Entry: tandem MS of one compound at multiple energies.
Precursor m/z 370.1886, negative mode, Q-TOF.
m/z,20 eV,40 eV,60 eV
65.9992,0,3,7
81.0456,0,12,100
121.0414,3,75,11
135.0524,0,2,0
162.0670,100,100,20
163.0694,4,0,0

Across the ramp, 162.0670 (C8H8N3O-) is the base peak at the low end and 81.0456 (C4H5N2-) at the high end.
Question: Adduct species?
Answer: [M-H]-
Question: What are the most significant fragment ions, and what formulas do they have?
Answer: 162.0670 C8H8N3O-, 121.0414 C6H5N2O-, 81.0456 C4H5N2-
Question: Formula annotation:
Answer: C19H25N5O3
Question: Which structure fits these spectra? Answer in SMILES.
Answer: C=CCNC(=O)C1(NC(=O)c2cc(Cn3cc(C)cn3)on2)CCCCC1
Question: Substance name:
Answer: 5-[(4-methyl-1H-pyrazol-1-yl)methyl]-N-{1-[(prop-2-en-1-yl)carbamoyl]cyclohexyl}-1,2-oxazole-3-carboxamide
